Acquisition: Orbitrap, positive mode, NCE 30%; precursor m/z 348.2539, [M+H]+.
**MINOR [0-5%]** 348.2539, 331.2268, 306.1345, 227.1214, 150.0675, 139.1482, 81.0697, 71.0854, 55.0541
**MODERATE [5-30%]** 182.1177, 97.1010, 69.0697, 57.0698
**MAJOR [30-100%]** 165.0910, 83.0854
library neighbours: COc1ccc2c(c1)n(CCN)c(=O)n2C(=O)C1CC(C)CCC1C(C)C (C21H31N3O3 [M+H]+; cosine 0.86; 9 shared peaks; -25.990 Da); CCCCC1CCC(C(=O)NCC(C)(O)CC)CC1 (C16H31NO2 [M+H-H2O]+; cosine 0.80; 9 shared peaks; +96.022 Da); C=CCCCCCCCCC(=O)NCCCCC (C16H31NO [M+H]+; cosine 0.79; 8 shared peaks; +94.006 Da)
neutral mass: 347.2460
formula: C21H33NO3
rdbe: 6
smiles: CCCCC1CCC(C(=O)NCCc2ccc(OC)c(OC)c2)CC1
name: 4-butyl-N-[2-(3,4-dimethoxyphenyl)ethyl]cyclohexanecarboxamide
